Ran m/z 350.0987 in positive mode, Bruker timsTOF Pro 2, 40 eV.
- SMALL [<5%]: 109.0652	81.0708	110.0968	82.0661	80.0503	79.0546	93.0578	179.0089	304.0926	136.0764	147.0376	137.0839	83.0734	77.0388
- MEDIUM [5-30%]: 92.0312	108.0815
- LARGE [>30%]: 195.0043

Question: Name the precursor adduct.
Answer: [M+H]+
Question: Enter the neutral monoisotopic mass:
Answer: 349.0908
Question: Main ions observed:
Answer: 195.0043 C5H5F2N2O2S+; 109.0652 C7H9O+; 81.0708 C6H9+
Question: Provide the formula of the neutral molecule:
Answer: C13H17F2N3O4S
Question: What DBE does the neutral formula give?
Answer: 6
Question: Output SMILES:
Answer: c1c(S(=O)(=O)N2CCC3(CC2)CC3C(=O)O)cnn1CC(F)F
